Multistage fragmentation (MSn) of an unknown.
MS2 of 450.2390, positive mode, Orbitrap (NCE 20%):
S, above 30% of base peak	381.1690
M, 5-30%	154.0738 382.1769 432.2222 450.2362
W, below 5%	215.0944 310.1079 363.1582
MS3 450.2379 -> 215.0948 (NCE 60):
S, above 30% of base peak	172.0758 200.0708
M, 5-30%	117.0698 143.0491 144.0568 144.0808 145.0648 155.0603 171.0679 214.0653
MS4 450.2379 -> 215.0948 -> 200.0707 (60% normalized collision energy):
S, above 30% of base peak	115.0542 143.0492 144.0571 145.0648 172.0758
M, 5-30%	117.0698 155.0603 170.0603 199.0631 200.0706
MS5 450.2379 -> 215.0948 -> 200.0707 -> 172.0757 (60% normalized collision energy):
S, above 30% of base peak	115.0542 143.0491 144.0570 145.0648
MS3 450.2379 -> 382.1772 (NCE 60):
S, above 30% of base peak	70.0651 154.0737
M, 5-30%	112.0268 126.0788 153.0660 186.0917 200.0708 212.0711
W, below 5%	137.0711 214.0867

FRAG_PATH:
C26H32N3O4+ -(C13H19N2O2)-> C13H13NO2+ -(CH3)-> C12H10NO2+ -(CO)-> C11H10NO+
C26H32N3O4+ -(C5H8)-> C21H24N3O4+
Precursor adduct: [M+H]+
Q: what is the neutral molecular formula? C26H31N3O4
Elucidated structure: C=CC(C)(C)C1(CC2NC(=O)C3CCCN3C2=O)C(=O)Nc2cc3c(cc21)C=CC(C)(C)O3
Common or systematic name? Asperversiamide H
